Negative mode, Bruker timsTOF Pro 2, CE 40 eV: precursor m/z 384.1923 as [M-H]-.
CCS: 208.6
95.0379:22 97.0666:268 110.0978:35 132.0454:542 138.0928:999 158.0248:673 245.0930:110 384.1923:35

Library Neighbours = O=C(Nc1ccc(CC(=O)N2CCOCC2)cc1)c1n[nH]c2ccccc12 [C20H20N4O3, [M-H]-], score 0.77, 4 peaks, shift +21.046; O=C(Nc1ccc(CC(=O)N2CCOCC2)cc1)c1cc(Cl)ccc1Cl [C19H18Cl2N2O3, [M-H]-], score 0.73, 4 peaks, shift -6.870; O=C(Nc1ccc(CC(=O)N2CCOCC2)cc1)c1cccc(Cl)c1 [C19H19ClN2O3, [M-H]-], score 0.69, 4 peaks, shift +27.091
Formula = C21H27N3O4
Smiles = Cc1nc(CC(C)C)oc1C(=O)Nc1ccc(CC(=O)N2CCOCC2)cc1
